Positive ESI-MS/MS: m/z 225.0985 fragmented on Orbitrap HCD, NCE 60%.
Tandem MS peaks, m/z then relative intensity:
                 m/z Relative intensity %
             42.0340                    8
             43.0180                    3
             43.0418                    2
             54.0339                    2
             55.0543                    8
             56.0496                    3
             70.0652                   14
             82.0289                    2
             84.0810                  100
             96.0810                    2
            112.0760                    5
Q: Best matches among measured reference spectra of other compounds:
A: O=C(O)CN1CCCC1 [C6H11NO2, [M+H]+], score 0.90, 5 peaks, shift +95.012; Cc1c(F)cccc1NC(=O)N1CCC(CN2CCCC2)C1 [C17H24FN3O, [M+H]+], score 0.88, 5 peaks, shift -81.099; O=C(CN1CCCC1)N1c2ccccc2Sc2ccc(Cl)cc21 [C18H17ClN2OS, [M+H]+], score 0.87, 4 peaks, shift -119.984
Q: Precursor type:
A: [M+H]+
Q: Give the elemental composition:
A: C9H12N4O3
Q: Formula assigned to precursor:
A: C9H13N4O3+
Q: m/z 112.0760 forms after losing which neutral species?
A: C3H3N3O2
Q: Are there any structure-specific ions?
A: 70.0652 = pyrrolinium (proline/pyrrolidine immonium)
Q: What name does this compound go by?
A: 1-[2-oxo-2-(pyrrolidin-1-yl)ethyl]-1H-1,2,3-triazole-4-carboxylic acid
Q: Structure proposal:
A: C(C(=O)N1CCCC1)n1cc(C(=O)O)nn1
